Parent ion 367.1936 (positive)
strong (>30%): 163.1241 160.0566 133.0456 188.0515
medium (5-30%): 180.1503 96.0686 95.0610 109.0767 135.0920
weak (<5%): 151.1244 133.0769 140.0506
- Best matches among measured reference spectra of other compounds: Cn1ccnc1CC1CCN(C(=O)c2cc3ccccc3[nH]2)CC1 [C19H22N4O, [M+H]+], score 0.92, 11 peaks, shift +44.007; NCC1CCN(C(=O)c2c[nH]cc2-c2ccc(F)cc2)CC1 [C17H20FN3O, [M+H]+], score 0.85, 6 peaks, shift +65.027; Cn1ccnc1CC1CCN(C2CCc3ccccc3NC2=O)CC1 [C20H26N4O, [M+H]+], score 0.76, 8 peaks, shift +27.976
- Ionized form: [M+H]+
- What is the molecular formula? C21H23FN4O
- Structural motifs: amide, benzene ring, piperidine, imidazole, aryl fluoride
- Structure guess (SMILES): c1cc(F)ccc1-c1c[nH]cc1C(=O)N1CCC(Cc2nccn2C)CC1
- Assigned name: 1-[4-(4-fluorophenyl)-1H-pyrrole-3-carbonyl]-4-[(1-methyl-1H-imidazol-2-yl)methyl]piperidine
- MS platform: Bruker timsTOF Pro 2
- Collision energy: 60 eV
- Collision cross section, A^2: 179.3
